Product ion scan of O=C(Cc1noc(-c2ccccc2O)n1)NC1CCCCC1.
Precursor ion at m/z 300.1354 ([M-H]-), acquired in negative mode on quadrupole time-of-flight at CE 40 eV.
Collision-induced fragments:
(93.035 7) = C6H5O-, (97.029 100), (98.036 30) = C3H4N3O-, (118.030 21), (134.025 14), (180.115 75) = C9H14N3O-, (206.094 5) = C10H12N3O2-, (217.050 7) = C10H7N3O3-
